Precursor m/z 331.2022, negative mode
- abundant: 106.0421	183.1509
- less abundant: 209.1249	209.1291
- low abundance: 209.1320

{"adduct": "[M-H]-", "formula": "C19H28N2O3", "fragments": "209.1291 C11H17N2O2-; 183.1509 C10H19N2O-; 106.0421 C7H6O-", "smiles": "CCCNC(=O)C1(NC(=O)Cc2ccccc2OC)CCCCC1", "instrument": "Bruker timsTOF Pro 2", "collision_energy": "40 eV", "ccs": "180.5"}
